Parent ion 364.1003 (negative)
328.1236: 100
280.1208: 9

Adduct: [M+Cl]-
Candidate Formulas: C16H19N5OS (-0.4 ppm), C11H22F2N3O4P (-2.1 ppm), C12H22ClF2N3O3 (-2.7 ppm), C15H23NO5S (+3.7 ppm), C18H20ClN3O (+4.3 ppm); 22 CHNOPSFCl formulas within 5 ppm
Formula: C16H19N5OS
Fragments: 328.1236 C16H18N5OS-; 280.1208 C15H14N5O-
Neutral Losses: ClH (hydrogen chloride) to 328.1236
Rdbe: 10
Smiles: CSCCC(C(=O)NCc1nnc2ccccn12)n1cccc1
Instrument: Orbitrap ID-X
Collision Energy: 20% (normalized)
